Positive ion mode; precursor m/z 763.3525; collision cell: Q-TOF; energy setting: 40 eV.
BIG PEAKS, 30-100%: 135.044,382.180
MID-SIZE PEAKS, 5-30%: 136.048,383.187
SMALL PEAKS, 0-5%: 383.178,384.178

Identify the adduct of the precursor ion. [2M+H]+
Which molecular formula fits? C18H27N3O4S
Determine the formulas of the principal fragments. 382.180 C18H28N3O4S+
Equivalents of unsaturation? 7
